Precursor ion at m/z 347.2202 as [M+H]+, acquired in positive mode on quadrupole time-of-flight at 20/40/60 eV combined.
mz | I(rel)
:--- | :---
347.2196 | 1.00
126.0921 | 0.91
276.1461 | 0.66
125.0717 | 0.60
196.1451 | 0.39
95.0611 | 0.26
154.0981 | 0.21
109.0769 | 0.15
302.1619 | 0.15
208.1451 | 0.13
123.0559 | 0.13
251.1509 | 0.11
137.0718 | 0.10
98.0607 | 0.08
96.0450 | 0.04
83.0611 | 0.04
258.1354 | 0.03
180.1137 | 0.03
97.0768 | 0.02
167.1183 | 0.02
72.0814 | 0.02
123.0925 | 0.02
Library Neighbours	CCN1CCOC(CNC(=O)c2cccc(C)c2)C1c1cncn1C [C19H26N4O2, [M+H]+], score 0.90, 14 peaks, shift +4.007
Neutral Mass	346.2117
Formula	C17H26N6O2
Fragments	302.1619 C15H20N5O2+; 276.1461 C13H18N5O2+; 196.1451 C10H18N3O+; 154.0981 C7H12N3O+; 126.0921 C7H12NO+; 125.0717 C6H9N2O+; 109.0769 C6H9N2+; 95.0611 C5H7N2+
Neutral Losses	C2H7N (dimethylamine or ethylamine) to 302.1619
Smiles	CCN1CCOC(CNC(=O)Cc2cc(C)[nH]n2)C1c1cncn1C
Name	N-{[(2S,3S)-4-ethyl-3-(1-methyl-1H-imidazol-5-yl)morpholin-2-yl]methyl}-2-(5-methyl-1H-pyrazol-3-yl)acetamide
